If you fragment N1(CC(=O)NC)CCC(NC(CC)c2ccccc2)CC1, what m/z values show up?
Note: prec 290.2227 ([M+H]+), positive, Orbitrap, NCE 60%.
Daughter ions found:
strong (>30%): 91.0539
medium (5-30%): 44.0493 55.0540 58.0649 96.0804 107.0600 121.0643 135.0913
weak (<5%): 70.0648 80.0491 81.0443 84.0804 101.0706
